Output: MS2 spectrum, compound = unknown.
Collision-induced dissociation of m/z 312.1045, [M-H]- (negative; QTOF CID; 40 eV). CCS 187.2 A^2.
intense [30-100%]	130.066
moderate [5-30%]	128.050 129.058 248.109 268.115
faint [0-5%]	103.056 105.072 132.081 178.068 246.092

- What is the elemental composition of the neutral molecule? C18H16FNO3
- 2D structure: O=C(O)c1ccc2c(c1)CCN(C(=O)c1ccc(CF)cc1)C2
